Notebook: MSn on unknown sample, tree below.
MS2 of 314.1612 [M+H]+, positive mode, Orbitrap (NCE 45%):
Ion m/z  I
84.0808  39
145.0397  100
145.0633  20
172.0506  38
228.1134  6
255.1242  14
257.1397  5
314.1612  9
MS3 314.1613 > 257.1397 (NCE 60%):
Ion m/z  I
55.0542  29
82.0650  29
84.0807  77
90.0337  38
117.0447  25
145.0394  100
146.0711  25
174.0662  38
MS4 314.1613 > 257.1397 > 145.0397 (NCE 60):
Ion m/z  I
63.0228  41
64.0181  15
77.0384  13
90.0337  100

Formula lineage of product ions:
C16H20N5O2+ -(C2H3NO)-> C14H17N4O+
- what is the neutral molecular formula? C16H19N5O2
- Enter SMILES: CNC(=O)C1CCCCN1C(=O)c1ccc(-n2cnnc2)cc1
